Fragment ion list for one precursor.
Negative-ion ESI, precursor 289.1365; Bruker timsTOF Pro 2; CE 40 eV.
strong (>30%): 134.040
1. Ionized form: [M-H]-
2. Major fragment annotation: 134.040 C8H5FN-
3. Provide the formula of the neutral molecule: C16H19FN2O2
4. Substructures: amide, methoxy, benzene ring, indole, aryl fluoride
5. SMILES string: COC1CCCCC1NC(=O)c1cc2c(F)cccc2[nH]1
